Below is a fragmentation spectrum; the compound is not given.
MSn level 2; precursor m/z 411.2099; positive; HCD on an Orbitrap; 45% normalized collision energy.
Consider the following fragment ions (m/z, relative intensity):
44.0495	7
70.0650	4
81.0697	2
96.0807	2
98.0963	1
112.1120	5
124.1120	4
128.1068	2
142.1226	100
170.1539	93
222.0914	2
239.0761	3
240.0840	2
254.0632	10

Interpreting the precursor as [M+H]+ gives M = 411.2099 - 1.0073, i.e. 410.2026 Da.
Accurate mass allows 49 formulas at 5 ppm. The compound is C24H30N2O2S (-0.4 ppm, 11 rings plus double bonds).
Product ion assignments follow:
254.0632 C15H12NOS+, loss of C9H19NO
170.1539 C10H20NO+, loss of C14H11NOS
142.1226 C8H16NO+, loss of C16H15NOS
124.1120 C8H14N+, loss of C16H17NO2S
112.1120 C7H14N+, loss of C17H17NO2S
70.0650 C4H8N+, loss of C20H23NO2S
44.0495 C2H6N+, loss of C22H25NO2S
Top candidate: Piperacetazine, C24H30N2O2S, SMILES CC(=O)c1ccc2c(c1)N(CCCN1CCC(CCO)CC1)c1ccccc1S2
Similar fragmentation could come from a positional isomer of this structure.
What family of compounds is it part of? Phenothiazines
